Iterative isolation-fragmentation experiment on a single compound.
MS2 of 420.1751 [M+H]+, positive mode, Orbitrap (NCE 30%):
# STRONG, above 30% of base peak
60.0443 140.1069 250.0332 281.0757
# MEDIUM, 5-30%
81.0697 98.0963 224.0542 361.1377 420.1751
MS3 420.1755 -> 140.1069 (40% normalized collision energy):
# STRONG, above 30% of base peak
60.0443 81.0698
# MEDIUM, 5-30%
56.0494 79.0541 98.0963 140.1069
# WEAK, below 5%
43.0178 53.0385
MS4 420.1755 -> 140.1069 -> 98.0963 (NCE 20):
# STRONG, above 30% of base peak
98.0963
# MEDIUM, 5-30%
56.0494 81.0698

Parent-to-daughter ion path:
C21H27FN3O3S+ -(C13H13FN2O2S)-> C8H14NO+ -(C2H2O)-> C6H12N+
Q: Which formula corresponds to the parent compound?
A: C21H26FN3O3S
Q: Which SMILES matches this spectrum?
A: COc1ccc(-c2nc(C)c(C(=O)N(C)C3CCC(NC(C)=O)CC3)s2)c(F)c1
